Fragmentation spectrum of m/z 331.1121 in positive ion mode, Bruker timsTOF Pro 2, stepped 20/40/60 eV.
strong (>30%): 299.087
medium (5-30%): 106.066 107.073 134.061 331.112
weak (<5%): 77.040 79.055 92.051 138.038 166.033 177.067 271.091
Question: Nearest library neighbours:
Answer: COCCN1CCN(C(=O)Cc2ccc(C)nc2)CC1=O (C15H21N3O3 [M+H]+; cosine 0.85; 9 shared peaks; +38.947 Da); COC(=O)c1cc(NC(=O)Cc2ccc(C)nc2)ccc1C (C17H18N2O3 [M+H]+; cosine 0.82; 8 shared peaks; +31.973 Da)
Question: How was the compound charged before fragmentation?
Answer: [M+H]+
Question: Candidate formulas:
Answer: C15H12F2N6O (+2.3 ppm), C17H18N2O3S (+3.1 ppm), C17H21ClF2S (+8.4 ppm); 73 CHNOPSFCl formulas within 10 ppm
Question: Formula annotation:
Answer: C17H18N2O3S
Question: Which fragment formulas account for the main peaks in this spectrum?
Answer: 299.087 C16H15N2O2S+; 166.033 C8H8NOS+; 134.061 C8H8NO+; 107.073 C7H9N+; 106.066 C7H8N+
Question: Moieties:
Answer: ester, amide, methoxy, pyridine, thiophene
Question: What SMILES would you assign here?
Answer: COC(=O)c1c(C2CC2)csc1NC(=O)Cc1ccc(C)nc1
